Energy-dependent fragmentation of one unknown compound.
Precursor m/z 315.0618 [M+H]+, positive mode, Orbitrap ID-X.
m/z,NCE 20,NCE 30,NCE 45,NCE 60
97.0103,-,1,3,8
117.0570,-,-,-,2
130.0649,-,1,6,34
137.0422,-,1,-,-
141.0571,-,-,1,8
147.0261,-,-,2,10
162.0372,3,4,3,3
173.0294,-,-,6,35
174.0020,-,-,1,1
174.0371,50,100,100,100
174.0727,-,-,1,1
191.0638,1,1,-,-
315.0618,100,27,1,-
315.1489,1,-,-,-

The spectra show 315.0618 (C16H15N2OS2+) as the strongest signal at low energy, with 174.0371 (C10H8NS+) taking its place at high energy.
{"fragments": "174.0371 C10H8NS+, 173.0294 C10H7NS+", "formula": "C16H14N2OS2", "smiles": "O=C(Cc1cccs1)NCc1cccnc1-c1ccsc1"}
